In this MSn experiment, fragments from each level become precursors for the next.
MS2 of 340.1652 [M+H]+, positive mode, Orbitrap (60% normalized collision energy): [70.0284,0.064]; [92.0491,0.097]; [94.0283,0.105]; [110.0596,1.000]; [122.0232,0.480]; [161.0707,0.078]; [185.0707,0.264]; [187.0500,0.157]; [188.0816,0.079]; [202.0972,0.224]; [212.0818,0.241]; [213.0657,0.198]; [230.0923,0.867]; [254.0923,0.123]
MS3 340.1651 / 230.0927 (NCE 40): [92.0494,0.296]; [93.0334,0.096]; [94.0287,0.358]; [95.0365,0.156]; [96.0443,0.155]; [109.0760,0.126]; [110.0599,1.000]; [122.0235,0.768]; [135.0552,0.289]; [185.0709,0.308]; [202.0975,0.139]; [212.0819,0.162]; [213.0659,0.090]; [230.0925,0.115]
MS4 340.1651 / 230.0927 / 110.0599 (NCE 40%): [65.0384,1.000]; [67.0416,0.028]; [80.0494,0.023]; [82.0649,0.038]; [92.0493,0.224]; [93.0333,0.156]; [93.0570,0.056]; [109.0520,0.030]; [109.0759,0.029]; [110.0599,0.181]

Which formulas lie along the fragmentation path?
C19H22N3O3+, minus C7H10O gives C12H12N3O2+
Formula	C19H21N3O3
Smiles	CC(=O)Nc1cccc(NC(=O)c2ccnc(OC3CCCC3)c2)c1
